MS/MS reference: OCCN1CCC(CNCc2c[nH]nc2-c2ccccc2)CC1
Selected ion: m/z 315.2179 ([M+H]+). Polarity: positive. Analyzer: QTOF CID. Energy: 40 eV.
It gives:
| n | mz | RA | Annotation |
| ---: | ---: | ---: | ---: |
| 1 | 142.124 | 100.0 | C8H16NO+ |
| 2 | 157.077 | 91.9 | C10H9N2+ |
| 3 | 130.066 | 25.9 |  |
| 4 | 159.150 | 13.2 | C8H19N2O+ |
| 5 | 140.050 | 10.7 | C10H6N+ |
| 6 | 103.055 | 3.9 |  |
| 7 | 98.098 | 2.7 | C6H12N+ |
Collision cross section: 171.2
